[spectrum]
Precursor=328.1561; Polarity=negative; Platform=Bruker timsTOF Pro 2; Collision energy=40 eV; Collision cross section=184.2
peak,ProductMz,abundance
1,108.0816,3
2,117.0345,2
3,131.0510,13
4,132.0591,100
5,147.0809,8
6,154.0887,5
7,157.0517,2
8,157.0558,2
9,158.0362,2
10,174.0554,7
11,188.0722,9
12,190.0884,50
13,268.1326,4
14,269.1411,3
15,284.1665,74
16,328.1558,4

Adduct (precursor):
[M-H]-
Neutral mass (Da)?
329.1627
State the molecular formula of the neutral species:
C19H23NO4
Which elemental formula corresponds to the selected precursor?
C19H22NO4-
Determine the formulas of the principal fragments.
284.1665 C18H22NO2-; 190.0884 C11H12NO2-; 188.0722 C11H10NO2-; 132.0591 C9H8O-; 131.0510 C9H7O-
Detected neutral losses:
CO2 (carbon dioxide) to 284.1665
Rings/DBs:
9
Connectivity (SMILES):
COc1ccc(C2CC2C(=O)N2CCC3(C(=O)O)CCCC23)cc1
